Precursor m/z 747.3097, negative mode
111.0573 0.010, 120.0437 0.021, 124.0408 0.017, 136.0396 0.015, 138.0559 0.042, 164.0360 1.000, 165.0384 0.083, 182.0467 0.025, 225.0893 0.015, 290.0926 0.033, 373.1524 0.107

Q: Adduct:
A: [2M-H]-
Q: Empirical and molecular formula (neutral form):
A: C18H22N4O5
Q: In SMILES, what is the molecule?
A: Cc1cc(O)cc(=O)n1CC(=O)N1CCOC(C)C1c1nc(C2CC2)no1
Q: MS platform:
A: Bruker timsTOF Pro 2
Q: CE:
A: 60 eV
Q: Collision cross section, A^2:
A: 267.3
